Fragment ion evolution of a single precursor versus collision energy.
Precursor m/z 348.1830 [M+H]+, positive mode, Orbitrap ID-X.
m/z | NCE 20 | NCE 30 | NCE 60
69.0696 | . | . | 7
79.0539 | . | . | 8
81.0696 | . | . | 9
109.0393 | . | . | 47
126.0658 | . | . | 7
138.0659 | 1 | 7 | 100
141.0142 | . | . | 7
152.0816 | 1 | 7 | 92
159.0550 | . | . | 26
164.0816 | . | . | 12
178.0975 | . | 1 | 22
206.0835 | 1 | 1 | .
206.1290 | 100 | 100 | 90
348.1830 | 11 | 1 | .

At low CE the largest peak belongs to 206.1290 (C11H16N3O+); by high CE, 138.0659 (C6H8N3O+) is largest.
1. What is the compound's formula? C17H22FN5O2
2. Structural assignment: c1(F)c(CC)ncnc1OCC1CCN(c2nccc(OC)n2)CC1
